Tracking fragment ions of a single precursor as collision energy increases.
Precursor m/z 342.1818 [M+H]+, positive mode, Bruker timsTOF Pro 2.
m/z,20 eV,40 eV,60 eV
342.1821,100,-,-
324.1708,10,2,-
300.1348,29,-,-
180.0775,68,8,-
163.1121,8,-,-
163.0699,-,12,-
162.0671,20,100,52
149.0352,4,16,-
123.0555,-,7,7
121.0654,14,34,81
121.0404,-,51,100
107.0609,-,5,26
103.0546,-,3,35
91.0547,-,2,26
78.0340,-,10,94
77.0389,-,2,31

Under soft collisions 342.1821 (C19H24N3O3+) leads; under hard collisions 121.0404 (C6H5N2O+) leads.
Can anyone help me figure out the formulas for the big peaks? 300.1348 C16H18N3O3+, 180.0775 C8H10N3O2+, 162.0671 C8H8N3O+, 149.0352 C7H5N2O2+, 121.0654 C8H9O+, 121.0404 C6H5N2O+, 107.0609 C6H7N2+, 103.0546 C8H7+. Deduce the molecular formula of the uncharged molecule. C19H23N3O3. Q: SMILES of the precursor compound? O(c1ccc(C(C)NC(=O)c2ccc(C(=O)NC)nc2)cc1)C(C)C.
